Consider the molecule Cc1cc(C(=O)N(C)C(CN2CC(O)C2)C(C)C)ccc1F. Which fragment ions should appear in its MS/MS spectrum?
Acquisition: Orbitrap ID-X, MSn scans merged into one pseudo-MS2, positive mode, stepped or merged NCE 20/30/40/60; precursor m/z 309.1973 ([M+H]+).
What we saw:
57.0135:68 59.0292:58 63.0230:44 83.0292:526 89.0386:44[C7H5+] 109.0448:578[C7H6F+] 127.0554:64 137.0398:680[C8H6FO+] 137.0508:106 150.0714:29[C9H9FN+] 236.1448:999[C14H19FNO+]
